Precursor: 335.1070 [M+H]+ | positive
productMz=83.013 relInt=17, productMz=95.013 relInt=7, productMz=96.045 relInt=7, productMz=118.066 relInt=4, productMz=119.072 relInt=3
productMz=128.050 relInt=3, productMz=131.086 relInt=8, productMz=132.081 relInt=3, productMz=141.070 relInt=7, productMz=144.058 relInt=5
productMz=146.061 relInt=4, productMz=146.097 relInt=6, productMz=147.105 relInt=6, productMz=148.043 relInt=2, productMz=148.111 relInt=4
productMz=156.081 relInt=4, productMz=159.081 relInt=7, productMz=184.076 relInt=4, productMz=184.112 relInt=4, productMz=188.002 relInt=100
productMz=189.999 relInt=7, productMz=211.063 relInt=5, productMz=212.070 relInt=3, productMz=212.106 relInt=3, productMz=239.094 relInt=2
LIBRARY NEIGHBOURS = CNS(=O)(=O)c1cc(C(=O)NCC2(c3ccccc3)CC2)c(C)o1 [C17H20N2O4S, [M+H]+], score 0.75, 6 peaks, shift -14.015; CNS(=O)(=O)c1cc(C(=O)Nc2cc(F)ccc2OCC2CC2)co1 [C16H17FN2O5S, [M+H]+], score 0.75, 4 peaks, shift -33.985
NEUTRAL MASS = 334.0987
FORMULA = C16H18N2O4S
SMILES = CCc1cccc2c1N(C(=O)c1coc(S(=O)(=O)NC)c1)CC2
INSTRUMENT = Bruker timsTOF Pro 2
COLLISION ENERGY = 40 eV
CCS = 181.1
